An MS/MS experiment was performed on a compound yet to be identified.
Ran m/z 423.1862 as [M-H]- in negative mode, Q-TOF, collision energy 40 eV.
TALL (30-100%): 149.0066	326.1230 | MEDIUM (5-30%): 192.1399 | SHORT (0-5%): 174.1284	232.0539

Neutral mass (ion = [M-H]-): 423.1862 + 1.0073 = 424.1935 Da.
Against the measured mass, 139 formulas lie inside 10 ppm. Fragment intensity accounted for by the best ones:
C21H22F2N8 -0.2 ppm, 100%
C23H28N4O2S +0.4 ppm, 100%
C15H24N10O5 +0.9 ppm, 100%
Fragments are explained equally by C23H28N4O2S and C21H22F2N8; identified formula C23H28N4O2S (+0.4 ppm, RDBE 12).
Assign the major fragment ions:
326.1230 C19H20NO2S-, loss of C4H7N3
192.1399 C12H18NO-, loss of C11H9N3OS
174.1284 C12H16N-, loss of C11H11N3O2S
149.0066 C8H5OS-, loss of C15H22N4O
Verdict: Cn1ccc(NC(=O)c2ccccc2SCC(=O)NC23CC4CC(CC(C4)C2)C3)n1 (formula C23H28N4O2S).
